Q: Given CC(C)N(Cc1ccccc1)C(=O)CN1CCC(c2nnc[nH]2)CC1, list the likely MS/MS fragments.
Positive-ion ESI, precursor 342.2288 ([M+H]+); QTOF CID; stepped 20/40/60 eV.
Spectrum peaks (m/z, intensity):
> 342.229 ... 47 C19H28N5O+
> 165.114 ... 100 C8H13N4+
> 122.072 ... 68 C6H8N3+
> 107.049 ... 2 C7H7O+
> 96.081 ... 11 C6H10N+
> 95.061 ... 3 C5H7N2+
> 78.034 ... 3 C5H4N+
